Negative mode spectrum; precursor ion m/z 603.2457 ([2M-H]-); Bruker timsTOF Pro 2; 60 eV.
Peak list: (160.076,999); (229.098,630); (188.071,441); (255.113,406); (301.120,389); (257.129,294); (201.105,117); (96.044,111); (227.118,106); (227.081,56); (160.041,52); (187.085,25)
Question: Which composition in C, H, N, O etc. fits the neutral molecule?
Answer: C16H18N2O4
Question: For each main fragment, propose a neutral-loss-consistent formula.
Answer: 229.098 C13H13N2O2-, 188.071 C11H10NO2-, 160.076 C10H10NO-
Question: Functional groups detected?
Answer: carboxylic acid, amide, lactam, benzene ring, pyrrolidine
Question: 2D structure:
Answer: O=C(O)C1CCCN1C(=O)c1ccc(N2CCCC2=O)cc1
